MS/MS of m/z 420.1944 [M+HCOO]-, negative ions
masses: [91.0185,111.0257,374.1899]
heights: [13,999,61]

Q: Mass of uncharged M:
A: 375.1958
Q: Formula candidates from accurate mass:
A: C20H26FN3O3 (+1.0 ppm), C14H32Cl2FN5O (-1.6 ppm), C15H24F3N7O (-8.7 ppm); 61 CHNOPSFCl formulas within 10 ppm
Q: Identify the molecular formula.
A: C20H26FN3O3
Q: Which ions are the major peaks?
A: 374.1899 C20H25FN3O3-; 111.0257 C6H4FO-
Q: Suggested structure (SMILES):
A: CC(CNC(=O)C1CCOC1c1ccnn1C(C)C)Oc1ccccc1F
Q: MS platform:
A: Bruker timsTOF Pro 2
Q: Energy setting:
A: stepped 20/40/60 eV
Q: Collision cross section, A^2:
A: 202.8
